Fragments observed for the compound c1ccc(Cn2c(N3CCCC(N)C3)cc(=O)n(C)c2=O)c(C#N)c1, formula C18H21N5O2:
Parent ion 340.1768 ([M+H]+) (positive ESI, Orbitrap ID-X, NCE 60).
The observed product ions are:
82.065;0.04 [C5H8N+]
83.073;0.03 [C5H9N+]
84.081;0.10 [C5H10N+]
89.038;0.07 [C7H5+]
116.049;1.00 [C8H6N+]
134.060;0.13
151.087;0.04
194.093;0.04 [C9H12N3O2+]
206.093;0.02 [C10H12N3O2+]
207.101;0.02 [C10H13N3O2+]
